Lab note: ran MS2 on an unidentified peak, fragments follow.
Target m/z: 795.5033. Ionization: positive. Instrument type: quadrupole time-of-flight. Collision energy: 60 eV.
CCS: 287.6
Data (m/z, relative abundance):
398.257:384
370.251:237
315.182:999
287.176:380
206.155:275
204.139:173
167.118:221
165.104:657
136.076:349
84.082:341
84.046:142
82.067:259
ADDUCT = [2M+H]+
FORMULA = C22H31N5O2
SMILES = Cc1c(C(=O)N2CCC(OCCCc3ccccc3)C2)nnn1C1CCNCC1
